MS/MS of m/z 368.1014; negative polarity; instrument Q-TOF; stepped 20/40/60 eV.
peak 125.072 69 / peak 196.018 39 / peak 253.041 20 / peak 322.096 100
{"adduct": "[M+HCOO]-", "formula": "C15H18ClN3O3", "neutral_losses": "CH2O2 (formic acid from the adduct) to 322.096", "groups": "lactam, methoxy, urea, benzene ring, aryl chloride", "smiles": "COc1ccc(Cl)cc1CNC(=O)N1CC(=O)N(C2CC2)C1"}
